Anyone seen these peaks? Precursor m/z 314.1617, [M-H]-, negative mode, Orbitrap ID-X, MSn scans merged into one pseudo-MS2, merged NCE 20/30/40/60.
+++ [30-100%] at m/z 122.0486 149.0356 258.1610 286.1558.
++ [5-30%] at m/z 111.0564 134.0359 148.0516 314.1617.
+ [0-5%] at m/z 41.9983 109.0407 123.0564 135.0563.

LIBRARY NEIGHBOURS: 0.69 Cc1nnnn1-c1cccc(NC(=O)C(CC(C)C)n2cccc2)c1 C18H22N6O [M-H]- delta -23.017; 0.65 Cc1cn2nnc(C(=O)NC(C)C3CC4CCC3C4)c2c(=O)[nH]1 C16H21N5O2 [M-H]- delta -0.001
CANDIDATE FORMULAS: C16H29NOS2 (-0.3 ppm), C11H22ClN9 (+1.0 ppm), C12H26FNO7 (-1.1 ppm), C16H21N5O2 (-1.7 ppm), C11H24F3N5S (-4.7 ppm); 12 CHNOPSFCl formulas within 5 ppm
FORMULA: C16H21N5O2
FRAGMENTS: 134.0359 C6H4N3O-, 41.9983 CNO-
GROUPS: amide, pyrrolidine
SMILES: c12c(C(=O)N3CCCC3C3CCCC3)nnn1cc(C)[nH]c2=O
